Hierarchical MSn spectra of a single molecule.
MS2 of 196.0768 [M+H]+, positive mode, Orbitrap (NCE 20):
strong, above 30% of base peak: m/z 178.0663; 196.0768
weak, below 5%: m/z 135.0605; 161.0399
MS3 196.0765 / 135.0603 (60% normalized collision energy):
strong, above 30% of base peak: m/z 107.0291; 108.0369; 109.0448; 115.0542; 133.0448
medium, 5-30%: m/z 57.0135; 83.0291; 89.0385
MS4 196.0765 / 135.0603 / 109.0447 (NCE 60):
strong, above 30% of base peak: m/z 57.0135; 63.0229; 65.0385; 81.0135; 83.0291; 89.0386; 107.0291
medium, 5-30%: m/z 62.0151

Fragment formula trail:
C10H11FNO2+, minus CH3NO2 gives C9H8F+, minus C2H2 gives C7H6F+
FORMULA: C10H10FNO2
SMILES: C(=O)(O)c1ccc(F)c2c1CNCC2
